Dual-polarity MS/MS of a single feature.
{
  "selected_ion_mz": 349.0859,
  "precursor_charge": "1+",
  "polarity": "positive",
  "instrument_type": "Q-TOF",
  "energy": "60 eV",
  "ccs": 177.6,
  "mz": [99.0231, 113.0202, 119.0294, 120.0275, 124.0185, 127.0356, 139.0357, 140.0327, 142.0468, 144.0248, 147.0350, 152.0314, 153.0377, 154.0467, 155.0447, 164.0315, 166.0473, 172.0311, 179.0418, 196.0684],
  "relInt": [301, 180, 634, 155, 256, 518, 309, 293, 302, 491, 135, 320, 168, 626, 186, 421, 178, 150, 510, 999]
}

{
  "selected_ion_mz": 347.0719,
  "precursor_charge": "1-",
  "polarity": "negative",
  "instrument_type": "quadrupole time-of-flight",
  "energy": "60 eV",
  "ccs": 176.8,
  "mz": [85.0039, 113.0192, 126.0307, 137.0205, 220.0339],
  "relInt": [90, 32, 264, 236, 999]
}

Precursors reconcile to 348.0786 from 349.0859 as [M+H]+, 348.0792 from 347.0719 as [M-H]-.
Formula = C14H10F2N6O3
Fragments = from the [M-H]- precursor, 220.0339 C10H4F2N3O-, 126.0307 C4H4N3O2-, 113.0192 C6H3F2-
Smiles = Cc1[nH]nc(C(=O)Nc2cc(-c3cccc(F)c3F)n[nH]2)c1[N+](=O)[O-]
